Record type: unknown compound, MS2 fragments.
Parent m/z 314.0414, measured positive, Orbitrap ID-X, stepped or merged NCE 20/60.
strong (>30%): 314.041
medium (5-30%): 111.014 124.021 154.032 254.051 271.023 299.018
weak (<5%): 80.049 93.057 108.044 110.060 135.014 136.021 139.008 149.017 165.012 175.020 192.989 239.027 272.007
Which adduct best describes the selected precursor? [M+H]+. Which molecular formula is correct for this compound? C15H11N3OS2. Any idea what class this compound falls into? Benzothiazoles. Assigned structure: COc1ccc2nc(Nc3nc4ccccc4s3)sc2c1.
